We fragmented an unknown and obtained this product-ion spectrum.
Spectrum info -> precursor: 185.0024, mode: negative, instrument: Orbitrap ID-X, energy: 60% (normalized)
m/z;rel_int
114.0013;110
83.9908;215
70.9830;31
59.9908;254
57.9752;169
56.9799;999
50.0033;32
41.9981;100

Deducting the [M-H]- adduct from the precursor gives 185.0024 + 1.0073 = 186.0097 Da.
Accurate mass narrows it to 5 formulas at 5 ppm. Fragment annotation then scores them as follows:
C4H8F2N2S2 -0.1 ppm, 87%
C5H8ClFO4 +0.9 ppm, 0%
C6H6N2O3S -1.3 ppm, 100%
C9H2F4 +2.2 ppm, 0%
Unlike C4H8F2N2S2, C6H6N2O3S can explain m/z 114.0013, namely as C4H4NOS-.
Fragment-based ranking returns C6H6N2O3S; error = -1.3 ppm, RDBE = 5.
Annotated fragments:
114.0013 C4H4NOS-, loss of C2HNO2
83.9908 C3H2NS-, loss of C3H3NO3
41.9981 CNO-, loss of C5H5NO2S; cyanate
Here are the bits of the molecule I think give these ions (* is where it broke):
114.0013 *C(=O)c1cscn1
83.9908 *c1cscn1
The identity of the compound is O=C(O)CNC(=O)c1cscn1, formula C6H6N2O3S.
